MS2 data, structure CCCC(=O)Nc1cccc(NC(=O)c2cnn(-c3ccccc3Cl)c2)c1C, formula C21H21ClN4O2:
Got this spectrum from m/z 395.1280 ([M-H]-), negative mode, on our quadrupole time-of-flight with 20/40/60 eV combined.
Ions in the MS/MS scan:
#1 (121.078 4%)
#2 (126.012 10%)
#3 (141.046 5%)
#4 (147.057 9%)
#5 (150.012 2%)
#6 (173.109 3%)
#7 (177.023 24%)
#8 (191.119 9%)
#9 (217.098 18%)
#10 (368.117 5%)
#11 (395.129 100%)
Ion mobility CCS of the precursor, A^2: 206.1
